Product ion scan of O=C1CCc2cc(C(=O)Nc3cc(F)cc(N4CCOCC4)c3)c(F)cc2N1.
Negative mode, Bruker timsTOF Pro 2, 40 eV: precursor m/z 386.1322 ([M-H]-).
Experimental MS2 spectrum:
mz:386.132 ab:41 / mz:338.095 ab:3 / mz:195.088 ab:2 / mz:164.052 ab:100 / mz:162.036 ab:14
mz:146.041 ab:3 / mz:144.045 ab:7
